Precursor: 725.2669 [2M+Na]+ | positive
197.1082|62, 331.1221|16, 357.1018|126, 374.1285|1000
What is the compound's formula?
C20H18FN3O2
2D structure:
NC(=O)c1c(F)cccc1OCc1nn(-c2ccccc2)c2c1CCC2
Which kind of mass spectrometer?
Bruker timsTOF Pro 2
Which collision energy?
20/40/60 eV combined
CCS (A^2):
249.5
